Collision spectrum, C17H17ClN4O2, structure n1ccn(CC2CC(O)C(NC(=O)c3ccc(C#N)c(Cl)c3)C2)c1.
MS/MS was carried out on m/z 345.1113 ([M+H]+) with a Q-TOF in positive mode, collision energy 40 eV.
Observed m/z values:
[69.045, 14] <C3H5N2+>;[77.039, 5] <C6H5+>;[79.055, 12] <C6H7+>;[97.065, 18] <C6H9O+>;[135.995, 9] <C7H3ClN+>;[138.011, 2] <C7H5ClN+>;[163.990, 100] <C8H3ClNO+>;[181.017, 12] <C8H6ClN2O+>
CCS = 191.7
